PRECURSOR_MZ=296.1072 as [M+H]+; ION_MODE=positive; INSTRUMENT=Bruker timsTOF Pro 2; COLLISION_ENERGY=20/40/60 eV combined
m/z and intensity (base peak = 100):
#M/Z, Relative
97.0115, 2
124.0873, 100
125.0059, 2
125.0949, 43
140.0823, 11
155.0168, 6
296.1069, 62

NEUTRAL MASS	295.0991
PRECURSOR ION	C13H18N3O3S+
FRAGMENTS	155.0168 C7H7O2S+, 124.0873 C6H10N3+
FORMULA	C13H17N3O3S
GROUPS	methoxy, benzene ring
SMILES	CCc1nnc(CS(=O)(=O)c2ccccc2OC)n1C
